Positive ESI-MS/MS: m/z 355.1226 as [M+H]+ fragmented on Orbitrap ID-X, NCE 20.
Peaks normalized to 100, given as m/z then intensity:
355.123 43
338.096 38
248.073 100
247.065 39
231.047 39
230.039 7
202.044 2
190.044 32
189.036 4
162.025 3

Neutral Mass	354.1150
Precursor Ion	C18H19N4O2S+
Fragments	338.096 C18H16N3O2S+; 247.065 C11H11N4OS+; 190.044 C9H8N3S+
Neutral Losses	H3N (ammonia) to 338.096
Formula	C18H18N4O2S
Rdbe	12
Groups	amide, thioether, benzene ring
Smiles	Cc1ccccc1OCc1nnc(SCC(N)=O)n1-c1ccccc1
Name	A2ti-2
